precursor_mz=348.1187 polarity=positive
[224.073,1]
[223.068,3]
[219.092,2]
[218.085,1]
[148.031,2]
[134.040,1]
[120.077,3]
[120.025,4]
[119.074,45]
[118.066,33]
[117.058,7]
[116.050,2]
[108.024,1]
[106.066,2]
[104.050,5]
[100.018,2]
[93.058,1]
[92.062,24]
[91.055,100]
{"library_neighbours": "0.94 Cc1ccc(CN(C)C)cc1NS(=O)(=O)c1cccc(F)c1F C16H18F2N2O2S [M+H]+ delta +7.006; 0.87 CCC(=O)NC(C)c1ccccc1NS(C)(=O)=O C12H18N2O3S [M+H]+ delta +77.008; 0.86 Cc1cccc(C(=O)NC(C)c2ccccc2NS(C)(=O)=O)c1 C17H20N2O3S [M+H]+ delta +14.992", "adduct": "[M+H]+", "candidate_formulas": "C17H18FN3O2S (+3.0 ppm), C9H23ClN5O5P (-3.2 ppm), C10H19F2N3O8 (-7.5 ppm), C14H19F6NS (-8.1 ppm); 79 CHNOPSFCl formulas within 10 ppm", "formula": "C17H18FN3O2S", "fragments": "118.066 C8H8N+, 104.050 C7H6N+, 91.055 C7H7+", "rdbe": "10", "smiles": "c1(C)ccc(CN(C)C)cc1NS(=O)(=O)c1ccc(C#N)cc1F", "instrument": "Bruker timsTOF Pro 2", "collision_energy": "60 eV", "ccs": "183.0"}
